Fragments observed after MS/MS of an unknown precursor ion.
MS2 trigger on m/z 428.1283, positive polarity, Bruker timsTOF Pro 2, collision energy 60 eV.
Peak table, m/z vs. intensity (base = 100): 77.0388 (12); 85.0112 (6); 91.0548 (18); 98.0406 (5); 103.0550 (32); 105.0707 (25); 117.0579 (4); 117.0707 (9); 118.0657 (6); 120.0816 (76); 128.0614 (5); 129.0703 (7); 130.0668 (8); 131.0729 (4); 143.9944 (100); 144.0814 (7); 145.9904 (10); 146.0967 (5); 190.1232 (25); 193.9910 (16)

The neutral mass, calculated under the [M+H]+ assumption, is 428.1283 - 1.0073 = 427.1210 Da.
Elemental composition C19H23F2N3O2S2 (+2.5 ppm, RDBE 9), picked from 219 formulas within 10 ppm.
Given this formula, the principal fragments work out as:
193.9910 C6H6F2NS2+, loss of C13H18N2O2
190.1232 C12H16NO+, loss of C7H8F2N2OS2
146.0967 C10H12N+, loss of C9H12F2N2O2S2
131.0729 C9H9N+, loss of C10H15F2N2O2S2
129.0703 C10H9+, loss of C9H15F2N3O2S2
118.0657 C8H8N+, loss of C11H16F2N2O2S2
77.0388 C6H5+, loss of C13H19F2N3O2S2; phenyl
Observed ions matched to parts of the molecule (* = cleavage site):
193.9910 *Cc1sc(SC(F)F)nc1C
190.1232 *C(CN1CCOCC1)c1ccccc1
118.0657 *CC(N*)c1ccccc1
77.0388 *c1ccccc1
What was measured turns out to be Cc1nc(SC(F)F)sc1CC(=O)NC(CN1CCOCC1)c1ccccc1, i.e. C19H23F2N3O2S2.
